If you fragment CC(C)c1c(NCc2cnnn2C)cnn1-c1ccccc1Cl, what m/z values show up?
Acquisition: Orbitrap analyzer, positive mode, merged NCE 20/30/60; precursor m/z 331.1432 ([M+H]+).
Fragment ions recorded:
Major [30-100%]: 84.055,248.095,331.143
Moderate [5-30%]: 68.049,94.065,138.010,171.092,198.102
